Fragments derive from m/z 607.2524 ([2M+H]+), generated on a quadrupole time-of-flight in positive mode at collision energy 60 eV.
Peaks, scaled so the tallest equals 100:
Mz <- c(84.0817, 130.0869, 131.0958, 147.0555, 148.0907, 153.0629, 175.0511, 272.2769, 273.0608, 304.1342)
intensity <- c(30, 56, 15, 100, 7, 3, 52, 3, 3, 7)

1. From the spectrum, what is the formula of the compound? C15H17N3O4
2. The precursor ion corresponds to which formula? C30H35N6O8+
3. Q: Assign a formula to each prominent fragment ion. 175.0511 C9H7N2O2+; 147.0555 C8H7N2O+; 130.0869 C6H12NO2+
4. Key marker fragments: 84.0817 = tetrahydropyridinium (piperidine type)
5. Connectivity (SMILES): O=C(O)C1CCCN(C(=O)Cn2c(=O)[nH]c3ccccc32)C1
